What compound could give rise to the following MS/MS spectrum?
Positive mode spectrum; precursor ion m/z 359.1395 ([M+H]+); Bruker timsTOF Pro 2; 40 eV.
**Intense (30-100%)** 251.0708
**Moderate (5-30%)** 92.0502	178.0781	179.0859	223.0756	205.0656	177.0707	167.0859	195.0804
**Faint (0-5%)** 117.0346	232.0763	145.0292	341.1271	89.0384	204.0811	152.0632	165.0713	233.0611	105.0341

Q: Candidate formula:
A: C22H18N2O3
Q: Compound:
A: 1-oxo-3-phenyl-N-[(pyridin-2-yl)methyl]-3,4-dihydro-1H-2-benzopyran-6-carboxamide
Q: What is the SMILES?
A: O=C(NCc1ccccn1)c1ccc2c(c1)CC(c1ccccc1)OC2=O
